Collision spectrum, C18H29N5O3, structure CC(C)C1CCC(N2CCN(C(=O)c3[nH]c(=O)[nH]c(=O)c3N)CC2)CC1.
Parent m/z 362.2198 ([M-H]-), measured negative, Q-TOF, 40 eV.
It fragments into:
MZ:
81.993; 108.021; 109.004; 109.041; 126.029; 152.009; 250.156; 291.218; 319.213; 362.219
int:
12.5; 3.0; 14.2; 3.1; 2.3; 22.4; 3.3; 2.3; 77.2; 100.0
annotation:
-; C4H2N3O-; C4HN2O2-; C5H5N2O-; C4H4N3O2-; C5H2N3O3-; -; C16H27N4O-; C17H27N4O2-; C18H28N5O3-
Collision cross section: 203.1
